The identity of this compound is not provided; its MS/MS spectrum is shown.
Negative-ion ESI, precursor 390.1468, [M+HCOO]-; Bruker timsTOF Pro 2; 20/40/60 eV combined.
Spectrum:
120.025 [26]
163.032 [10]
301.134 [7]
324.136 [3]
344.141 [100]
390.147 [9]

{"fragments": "344.141 C18H19FN3O3-; 163.032 C8H4FN2O-; 120.025 C7H3FN-", "formula": "C18H20FN3O3", "rdbe": "10", "groups": "amide; nitrile; benzene ring; piperidine; aryl fluoride", "smiles": "O1CCC(C(N)=O)C1C1CCN(C(=O)c2cccc(F)c2C#N)CC1"}
